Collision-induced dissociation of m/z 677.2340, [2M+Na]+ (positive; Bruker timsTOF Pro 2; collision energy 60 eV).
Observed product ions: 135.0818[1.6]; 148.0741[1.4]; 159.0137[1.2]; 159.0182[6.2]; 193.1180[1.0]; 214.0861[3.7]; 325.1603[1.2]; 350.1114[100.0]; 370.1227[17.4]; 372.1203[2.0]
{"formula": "C17H17N3O4", "smiles": "CC(C(=O)NCc1noc(-c2ccco2)n1)c1ccc(OC)cc1"}
